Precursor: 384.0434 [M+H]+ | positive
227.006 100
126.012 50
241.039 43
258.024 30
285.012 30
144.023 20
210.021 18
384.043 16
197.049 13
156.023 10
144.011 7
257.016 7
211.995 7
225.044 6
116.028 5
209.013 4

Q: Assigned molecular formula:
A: C13H13N5O5S2
Q: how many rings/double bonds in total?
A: 10
Q: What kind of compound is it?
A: Organoheterocyclic compounds > Lactams > Beta lactams
Q: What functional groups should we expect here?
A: carboxylic acid; amide; lactam; thioether; thiazole
Q: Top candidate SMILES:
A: CON=C(C(=O)NC1C(=O)N2C(C(=O)O)=CCSC12)c1csc(N)n1
Q: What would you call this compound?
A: ceftizoxime
Q: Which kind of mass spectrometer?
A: Orbitrap ID-X
Q: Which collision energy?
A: 20% (normalized)
